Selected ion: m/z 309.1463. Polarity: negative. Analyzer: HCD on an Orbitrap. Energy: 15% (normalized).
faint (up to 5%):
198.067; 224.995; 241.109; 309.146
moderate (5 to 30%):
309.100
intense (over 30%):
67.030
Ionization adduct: [M-H]-. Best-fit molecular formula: C16H18N6O. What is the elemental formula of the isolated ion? C16H17N6O-. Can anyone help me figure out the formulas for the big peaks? 241.109 C13H13N4O-; 198.067 C11H8N3O-; 67.030 C3H3N2-. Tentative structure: Cc1cc(NC(=O)Nc2ccc(Cn3ccnc3)cc2)nn1C.
